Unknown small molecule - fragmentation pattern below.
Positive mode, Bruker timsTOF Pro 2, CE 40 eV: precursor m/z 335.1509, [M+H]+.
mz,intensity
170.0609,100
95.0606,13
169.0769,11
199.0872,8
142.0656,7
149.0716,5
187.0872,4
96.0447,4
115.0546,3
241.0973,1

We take [M+H]+, so the intact neutral weighs 335.1509 - 1.0073 = 334.1436 Da.
A 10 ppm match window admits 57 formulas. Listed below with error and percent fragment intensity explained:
C16H19FN4O3 -1.5 ppm, 100%
C19H18N4O2 +1.9 ppm, 100%
C17H23N2O3P -3.0 ppm, 100%
Result: C19H18N4O2 (+1.9 ppm, RDBE 13). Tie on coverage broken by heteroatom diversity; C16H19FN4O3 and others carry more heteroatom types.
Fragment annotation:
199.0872 C12H11N2O+, loss of C7H8N2O
187.0872 C11H11N2O+, loss of C8H8N2O
170.0609 C11H8NO+, loss of C8H11N3O
169.0769 C11H9N2+, loss of C8H10N2O2
149.0716 C8H9N2O+, loss of C11H10N2O
142.0656 C10H8N+, loss of C9H11N3O2
95.0606 C5H7N2+, loss of C14H12N2O2
Substructure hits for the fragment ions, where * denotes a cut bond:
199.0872 *CNC(=O)c1cccc2ccc(C)nc12
187.0872 *NC(=O)c1cccc2ccc(C)nc12
170.0609 *C(=O)c1cccc2ccc(C)nc12
149.0716 *CCC(=O)Nc1ccncc1
Identified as Cc1ccc2cccc(C(=O)NCCC(=O)Nc3ccncc3)c2n1 (molecular formula C19H18N4O2).
